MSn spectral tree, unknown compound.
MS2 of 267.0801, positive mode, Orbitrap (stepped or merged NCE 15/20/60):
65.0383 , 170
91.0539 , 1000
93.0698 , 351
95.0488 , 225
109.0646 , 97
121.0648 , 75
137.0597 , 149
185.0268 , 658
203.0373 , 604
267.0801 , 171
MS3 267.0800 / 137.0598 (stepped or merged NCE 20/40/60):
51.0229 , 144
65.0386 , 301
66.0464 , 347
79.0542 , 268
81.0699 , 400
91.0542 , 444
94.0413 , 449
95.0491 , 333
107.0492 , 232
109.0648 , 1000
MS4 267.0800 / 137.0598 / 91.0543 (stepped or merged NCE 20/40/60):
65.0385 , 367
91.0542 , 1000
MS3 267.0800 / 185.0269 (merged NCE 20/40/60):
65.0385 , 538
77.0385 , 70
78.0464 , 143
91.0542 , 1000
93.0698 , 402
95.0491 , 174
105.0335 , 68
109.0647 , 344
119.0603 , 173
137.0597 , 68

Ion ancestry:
C12H15N2O3S+, minus C4H6N2 gives C8H9O3S+
1. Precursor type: [M+H]+
2. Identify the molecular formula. C12H14N2O3S
3. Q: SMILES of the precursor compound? COc1ccc(C)cc1S(=O)(=O)n1ccc(C)n1
